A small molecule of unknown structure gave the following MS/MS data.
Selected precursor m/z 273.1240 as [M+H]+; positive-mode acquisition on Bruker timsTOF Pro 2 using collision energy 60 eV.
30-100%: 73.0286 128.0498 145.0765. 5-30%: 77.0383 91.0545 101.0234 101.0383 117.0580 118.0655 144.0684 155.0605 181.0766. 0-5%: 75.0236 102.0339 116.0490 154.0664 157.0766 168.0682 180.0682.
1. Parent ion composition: C15H17N2O3+
2. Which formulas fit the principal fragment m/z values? 145.0765 C9H9N2+, 128.0498 C9H6N+, 73.0286 C3H5O2+
3. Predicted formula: C15H16N2O3
4. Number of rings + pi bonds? 9
5. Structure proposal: CCOC(=O)CCC(=O)Nc1cccc2cccnc12
6. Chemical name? ethyl 3-[(quinolin-8-yl)carbamoyl]propanoate
